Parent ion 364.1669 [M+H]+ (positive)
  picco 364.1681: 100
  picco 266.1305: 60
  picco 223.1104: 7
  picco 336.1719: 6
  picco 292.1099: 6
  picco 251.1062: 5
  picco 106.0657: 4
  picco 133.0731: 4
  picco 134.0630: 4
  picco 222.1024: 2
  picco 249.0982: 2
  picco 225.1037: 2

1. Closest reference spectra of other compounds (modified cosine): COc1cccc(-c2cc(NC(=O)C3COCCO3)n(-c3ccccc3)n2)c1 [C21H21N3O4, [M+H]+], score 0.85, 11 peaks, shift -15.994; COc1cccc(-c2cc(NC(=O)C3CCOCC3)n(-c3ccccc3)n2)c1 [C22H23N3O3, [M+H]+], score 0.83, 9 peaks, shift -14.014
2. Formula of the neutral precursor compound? C21H21N3O3
3. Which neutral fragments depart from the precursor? CO (carbon monoxide) to 336.1719
4. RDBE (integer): 13
5. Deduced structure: C1CCC(C(=O)Nc2cc(-c3cccc(OC)c3)nn2-c2ccccc2)O1
6. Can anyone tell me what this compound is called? N-[3-(3-methoxyphenyl)-1-phenyl-1H-pyrazol-5-yl]oxolane-2-carboxamide
7. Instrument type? Bruker timsTOF Pro 2
8. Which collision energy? 20/40/60 eV combined
